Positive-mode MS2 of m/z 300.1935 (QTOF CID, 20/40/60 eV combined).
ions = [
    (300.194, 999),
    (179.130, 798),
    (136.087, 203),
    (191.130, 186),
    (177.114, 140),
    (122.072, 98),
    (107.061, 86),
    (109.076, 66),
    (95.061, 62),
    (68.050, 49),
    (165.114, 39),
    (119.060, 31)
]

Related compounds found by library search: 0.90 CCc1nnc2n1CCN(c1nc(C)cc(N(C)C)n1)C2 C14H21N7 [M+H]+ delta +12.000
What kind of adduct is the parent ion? [M+H]+
Candidate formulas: C17H24F3N (+0.5 ppm), C15H21N7 (+1.3 ppm), C12H27F2N3OS (+6.5 ppm), C19H25NO2 (-7.7 ppm), C11H27ClFN5O (-8.7 ppm); 15 CHNOPSFCl formulas within 10 ppm
Which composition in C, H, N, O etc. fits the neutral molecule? C15H21N7
Note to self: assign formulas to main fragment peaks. 191.130 C10H15N4+; 179.130 C9H15N4+; 136.087 C7H10N3+
What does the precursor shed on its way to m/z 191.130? C5H7N3
Rings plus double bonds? 9
Groups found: pyrimidine
Compound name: 2-{3-cyclopropyl-5H,6H,7H,8H-[1,2,4]triazolo[4,3-a]pyrazin-7-yl}-N,N,6-trimethylpyrimidin-4-amine
Can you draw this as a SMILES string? Cc1cc(N(C)C)nc(N2CCn3c(nnc3C3CC3)C2)n1
